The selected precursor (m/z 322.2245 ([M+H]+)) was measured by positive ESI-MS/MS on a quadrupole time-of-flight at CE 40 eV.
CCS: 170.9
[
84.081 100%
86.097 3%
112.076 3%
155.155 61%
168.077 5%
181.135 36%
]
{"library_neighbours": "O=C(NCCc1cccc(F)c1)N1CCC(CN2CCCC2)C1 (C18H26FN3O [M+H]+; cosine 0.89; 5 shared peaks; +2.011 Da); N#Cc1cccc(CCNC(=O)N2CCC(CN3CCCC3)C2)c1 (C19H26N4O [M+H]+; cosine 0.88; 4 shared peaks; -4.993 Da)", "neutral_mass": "321.2165", "formula": "C16H27N5O2", "fragments": "181.135 C10H17N2O+; 155.155 C9H19N2+; 84.081 C5H10N+", "smiles": "Cc1noc(CCCNC(=O)N2CCC(CN3CCCC3)C2)n1"}
